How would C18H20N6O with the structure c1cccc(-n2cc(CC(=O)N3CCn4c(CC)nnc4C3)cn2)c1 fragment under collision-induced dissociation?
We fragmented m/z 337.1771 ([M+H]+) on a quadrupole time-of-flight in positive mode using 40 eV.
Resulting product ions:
98.072  3, 110.072  32, 128.050  5, 130.066  7, 136.088  2, 153.114  56, 156.069  2, 157.077  100, 185.072  5, 337.178  13
